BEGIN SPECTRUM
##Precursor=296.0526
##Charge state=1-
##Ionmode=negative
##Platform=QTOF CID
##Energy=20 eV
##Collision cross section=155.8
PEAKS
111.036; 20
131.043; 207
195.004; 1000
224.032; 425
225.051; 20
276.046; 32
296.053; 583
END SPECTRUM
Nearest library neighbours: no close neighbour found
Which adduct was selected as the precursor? [M-H]-
Neutral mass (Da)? 297.0595
Composition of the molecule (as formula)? C9H13F2N3O4S
Molecular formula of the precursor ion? C9H12F2N3O4S-
Fragmentation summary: 224.032 C6H8F2N3O2S-, 195.004 C5H5F2N2O2S-, 131.043 C5H5F2N2-
Does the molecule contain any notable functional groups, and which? carboxylic acid; sulfonamide; pyrazole
Output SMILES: CC(C(=O)O)N(C)S(=O)(=O)c1cnn(CC(F)F)c1
What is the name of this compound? 2-[N-methyl-1-(2,2-difluoroethyl)-1H-pyrazole-4-sulfonamido]propanoic acid
